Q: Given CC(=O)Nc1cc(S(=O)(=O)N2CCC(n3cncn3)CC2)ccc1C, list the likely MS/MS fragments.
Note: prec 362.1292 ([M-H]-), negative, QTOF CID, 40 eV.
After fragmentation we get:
95.0621 (21) "C5H7N2-",
105.0584 (77) "C7H7N-",
122.0719 (38) "C6H8N3-",
147.0688 (999),
169.0199 (339) "C5H5N4OS-",
170.0275 (329) "C7H8NO2S-",
193.0207 (123),
215.0639 (23),
293.1089 (179) "C13H17N4O2S-",
320.1173 (129) "C14H18N5O2S-",
362.1297 (230) "C16H20N5O3S-"
CCS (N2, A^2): 191.8
